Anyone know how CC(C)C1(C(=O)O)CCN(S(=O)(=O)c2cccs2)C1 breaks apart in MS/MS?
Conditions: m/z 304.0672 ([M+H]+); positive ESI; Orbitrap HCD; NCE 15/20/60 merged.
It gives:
strong (>30%): 98.990 146.957 258.062
medium (5-30%): 55.018 55.054
weak (<5%): 44.979 68.049 69.057 70.995 82.995 83.085 110.096 175.983 304.067
